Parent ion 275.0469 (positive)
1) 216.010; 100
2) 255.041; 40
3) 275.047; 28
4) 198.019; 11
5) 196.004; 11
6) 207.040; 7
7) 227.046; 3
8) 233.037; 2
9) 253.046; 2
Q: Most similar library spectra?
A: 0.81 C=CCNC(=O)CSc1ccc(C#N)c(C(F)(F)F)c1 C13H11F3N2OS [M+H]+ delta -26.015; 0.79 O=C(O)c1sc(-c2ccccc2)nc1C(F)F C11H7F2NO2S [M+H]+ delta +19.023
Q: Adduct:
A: [M+H]+
Q: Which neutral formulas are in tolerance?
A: C8H10F4N2O2S (-1.1 ppm), C10H12Cl2N4O (+2.9 ppm), C11H9F3N2OS (+3.1 ppm), C9H11F4O3P (+5.2 ppm); 50 CHNOPSFCl formulas within 10 ppm
Q: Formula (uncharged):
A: C11H9F3N2OS
Q: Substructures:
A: amide; nitrile; thioether; benzene ring; trifluoromethyl
Q: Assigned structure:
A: CNC(=O)CSc1ccc(C#N)c(C(F)(F)F)c1
Q: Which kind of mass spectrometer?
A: Bruker timsTOF Pro 2
Q: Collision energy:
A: 20 eV
Q: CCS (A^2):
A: 161.3
